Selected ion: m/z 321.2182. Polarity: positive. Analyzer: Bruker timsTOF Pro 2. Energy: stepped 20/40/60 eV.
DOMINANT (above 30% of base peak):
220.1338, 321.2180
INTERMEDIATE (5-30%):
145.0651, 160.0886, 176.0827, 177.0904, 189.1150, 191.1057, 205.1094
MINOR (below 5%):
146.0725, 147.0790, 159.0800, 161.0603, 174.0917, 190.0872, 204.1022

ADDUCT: [M+H]+
CANDIDATE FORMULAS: C18H28N2O3 (+2.9 ppm), C16H30F2N2S (+3.6 ppm), C13H29ClN6O (+5.6 ppm), C18H28F4 (-5.6 ppm), C18H31ClF2 (+8.4 ppm); 15 CHNOPSFCl formulas within 10 ppm
FORMULA: C18H28N2O3
FRAGMENTS: 220.1338 C13H18NO2+; 191.1057 C12H15O2+; 177.0904 C11H13O2+; 176.0827 C11H12O2+; 160.0886 C11H12O+
SMILES: COc1cc2c(cc1OC)CCN(CCC(=O)NC(C)C)CC2
